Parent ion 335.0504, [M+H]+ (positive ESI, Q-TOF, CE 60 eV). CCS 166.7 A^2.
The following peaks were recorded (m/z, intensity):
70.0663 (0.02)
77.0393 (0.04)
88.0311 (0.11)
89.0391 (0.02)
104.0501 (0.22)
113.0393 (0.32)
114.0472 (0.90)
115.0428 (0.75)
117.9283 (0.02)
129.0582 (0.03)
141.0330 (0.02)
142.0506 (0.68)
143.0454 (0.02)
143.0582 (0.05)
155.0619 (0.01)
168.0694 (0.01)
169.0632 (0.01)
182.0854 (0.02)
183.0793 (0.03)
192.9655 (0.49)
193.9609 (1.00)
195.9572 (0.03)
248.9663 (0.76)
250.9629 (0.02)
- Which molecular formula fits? C14H15BrN4O
- Structure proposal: NC1CCN(C(=O)c2[nH]nc(-c3ccccc3)c2Br)C1
